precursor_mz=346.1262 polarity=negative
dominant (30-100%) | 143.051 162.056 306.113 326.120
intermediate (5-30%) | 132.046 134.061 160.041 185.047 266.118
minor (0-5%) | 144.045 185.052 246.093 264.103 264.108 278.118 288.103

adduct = [M-H]-
neutral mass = 347.1333
formula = C19H19F2NO3
fragments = 326.120 C19H17FNO3-, 306.113 C19H16NO3-, 266.118 C17H16NO2-, 185.047 C11H7NO2-, 162.056 C9H8NO2-, 160.041 C9H6NO2-, 143.051 C10H7O-, 134.061 C8H8NO-
neutral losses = FH (hydrogen fluoride) to 326.120
smiles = O=C(NCc1cccc(CO)c1)C1Cc2ccccc2OC1C(F)F
name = rac-(2R,3R)-2-(difluoromethyl)-N-{[3-(hydroxymethyl)phenyl]methyl}-3,4-dihydro-2H-1-benzopyran-3-carboxamide
instrument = Bruker timsTOF Pro 2
collision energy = 20 eV
ccs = 189.4
